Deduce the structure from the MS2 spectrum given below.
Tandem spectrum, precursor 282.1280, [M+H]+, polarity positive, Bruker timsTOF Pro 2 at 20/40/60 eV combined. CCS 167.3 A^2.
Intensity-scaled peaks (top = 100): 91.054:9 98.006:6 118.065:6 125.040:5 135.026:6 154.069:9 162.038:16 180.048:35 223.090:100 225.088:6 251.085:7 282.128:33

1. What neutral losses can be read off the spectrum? CH5N (methylamine) to 251.085
2. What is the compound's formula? C13H19N3O2S
3. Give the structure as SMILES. CNC(=O)C(C)NC(=O)c1scnc1C1CCCC1
